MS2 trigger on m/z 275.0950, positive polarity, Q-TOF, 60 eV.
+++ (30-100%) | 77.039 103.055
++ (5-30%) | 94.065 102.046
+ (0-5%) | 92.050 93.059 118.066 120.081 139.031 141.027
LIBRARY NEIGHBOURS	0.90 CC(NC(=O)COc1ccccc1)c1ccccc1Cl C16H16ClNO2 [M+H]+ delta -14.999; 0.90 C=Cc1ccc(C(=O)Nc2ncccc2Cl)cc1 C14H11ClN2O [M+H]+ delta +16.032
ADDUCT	[M+H]+
FORMULA	C15H15ClN2O
SMILES	CC(Nc1cccc(C(N)=O)c1)c1ccccc1Cl
